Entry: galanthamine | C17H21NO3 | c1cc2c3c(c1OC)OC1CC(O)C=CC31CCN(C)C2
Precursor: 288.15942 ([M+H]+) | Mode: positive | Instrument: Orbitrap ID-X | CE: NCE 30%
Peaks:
213.09109:100[C14H13O2+] 231.10165:41[C14H15O3+] 225.09114:19[C15H13O2+] 58.06504:18[C3H8N+] 288.15963:15[C17H22NO3+] 270.14897:14[C17H20NO2+] 209.09627:11[C15H13O+] 198.06760:8[C13H10O2+] 197.09616:7[C14H13O+] 203.10671:7[C13H15O2+] 199.07534:5[C13H11O2+] 44.04945:5[C2H6N+]
